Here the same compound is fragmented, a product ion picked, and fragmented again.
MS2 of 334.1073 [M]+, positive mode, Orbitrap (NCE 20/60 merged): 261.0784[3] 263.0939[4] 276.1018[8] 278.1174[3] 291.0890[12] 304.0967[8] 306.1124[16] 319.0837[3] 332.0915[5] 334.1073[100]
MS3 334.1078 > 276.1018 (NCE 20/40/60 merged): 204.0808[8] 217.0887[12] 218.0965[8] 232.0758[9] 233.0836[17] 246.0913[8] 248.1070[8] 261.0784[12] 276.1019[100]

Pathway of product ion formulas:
C20H16NO4+ -(C2H2O2)-> C18H14NO2+
Q: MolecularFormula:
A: C20H16NO4+
Q: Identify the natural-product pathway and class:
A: Alkaloids / Tyrosine alkaloids
Q: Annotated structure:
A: Cc1c2[n+](cc3c4c(ccc13)OCO4)CCc1cc3c(cc1-2)OCO3
Q: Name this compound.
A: Corysamine
Q: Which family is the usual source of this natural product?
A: Papaveraceae
